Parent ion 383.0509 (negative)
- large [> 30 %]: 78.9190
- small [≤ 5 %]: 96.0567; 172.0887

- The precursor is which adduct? [M-H]-
- Neutral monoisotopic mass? 384.0586
- Formula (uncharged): C18H17BrN4O
- Detected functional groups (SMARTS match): amide, benzene ring, aryl bromide
- Name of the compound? N-(2-bromo-4-methylphenyl)-4-(3,5-dimethyl-1H-1,2,4-triazol-1-yl)benzamide
- Connectivity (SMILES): Cc1ccc(NC(=O)c2ccc(-n3nc(C)nc3C)cc2)c(Br)c1
- Which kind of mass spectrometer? Bruker timsTOF Pro 2
- CE: 60 eV
- CCS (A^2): 192.0
